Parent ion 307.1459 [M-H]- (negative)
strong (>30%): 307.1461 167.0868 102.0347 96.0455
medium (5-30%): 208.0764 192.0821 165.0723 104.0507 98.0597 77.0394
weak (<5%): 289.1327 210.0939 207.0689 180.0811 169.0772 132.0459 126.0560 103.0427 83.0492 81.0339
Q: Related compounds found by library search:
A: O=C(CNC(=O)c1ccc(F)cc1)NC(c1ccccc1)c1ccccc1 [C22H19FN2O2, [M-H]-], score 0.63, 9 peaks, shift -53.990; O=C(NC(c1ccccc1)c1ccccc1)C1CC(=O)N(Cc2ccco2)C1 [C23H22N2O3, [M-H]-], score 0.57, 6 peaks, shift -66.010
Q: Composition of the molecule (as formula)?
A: C19H20N2O2
Q: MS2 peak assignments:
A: 208.0764 C14H10NO-; 192.0821 C14H10N-; 167.0868 C13H11-; 165.0723 C13H9-; 104.0507 C7H6N-; 102.0347 C7H4N-; 96.0455 C5H6NO-; 77.0394 C6H5-
Q: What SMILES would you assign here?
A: O=C1CCCC(C(=O)NC(c2ccccc2)c2ccccc2)N1
Q: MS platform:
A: Bruker timsTOF Pro 2
Q: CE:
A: 40 eV
Q: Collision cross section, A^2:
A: 180.4
